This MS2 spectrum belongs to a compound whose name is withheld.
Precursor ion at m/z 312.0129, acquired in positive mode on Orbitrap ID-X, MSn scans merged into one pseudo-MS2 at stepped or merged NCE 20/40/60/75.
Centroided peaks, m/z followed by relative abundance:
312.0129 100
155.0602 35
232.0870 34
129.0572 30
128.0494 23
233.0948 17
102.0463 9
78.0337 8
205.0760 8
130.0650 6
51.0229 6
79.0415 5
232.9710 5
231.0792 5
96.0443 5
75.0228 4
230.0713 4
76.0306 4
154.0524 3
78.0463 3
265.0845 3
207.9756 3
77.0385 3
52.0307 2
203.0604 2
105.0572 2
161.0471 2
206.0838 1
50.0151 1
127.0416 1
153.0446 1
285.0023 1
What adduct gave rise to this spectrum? [M+H]+. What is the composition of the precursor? C15H11BrN3+. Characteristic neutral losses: Br (a bromine radical) to 233.0948; BrH (hydrogen bromide) to 232.0870. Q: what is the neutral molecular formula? C15H10BrN3. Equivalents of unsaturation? 12. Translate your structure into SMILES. Brc1cc(-c2ccccn2)nc(-c2ccccn2)c1. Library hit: 4'-Bromo-2,2':6',2''-terpyridine.
